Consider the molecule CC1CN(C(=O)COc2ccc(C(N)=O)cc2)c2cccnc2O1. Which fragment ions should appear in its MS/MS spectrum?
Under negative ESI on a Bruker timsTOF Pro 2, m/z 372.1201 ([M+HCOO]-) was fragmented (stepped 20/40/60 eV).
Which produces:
mz,intensity,formula
108.0323,16,
108.0388,4,
120.0456,4,C7H6NO-
147.0559,5,C8H7N2O-
148.0645,12,C8H8N2O-
149.0729,100,C8H9N2O-
150.0691,3,
298.1096,12,
326.1179,26,C17H16N3O4-
CCS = 186.8
